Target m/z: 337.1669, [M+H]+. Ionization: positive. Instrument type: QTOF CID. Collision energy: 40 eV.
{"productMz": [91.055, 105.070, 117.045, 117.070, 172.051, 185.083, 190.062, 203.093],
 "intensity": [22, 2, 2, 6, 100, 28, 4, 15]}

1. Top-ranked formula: C19H20N4O2
2. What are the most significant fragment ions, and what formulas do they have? 203.093 C10H11N4O+, 185.083 C10H9N4+, 172.051 C9H6N3O+, 117.070 C9H9+, 91.055 C7H7+
3. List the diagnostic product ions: 91.055 = benzyl/tropylium
4. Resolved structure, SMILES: CN(C(=O)c1ncn(-c2ccccc2)n1)C(CO)Cc1ccccc1
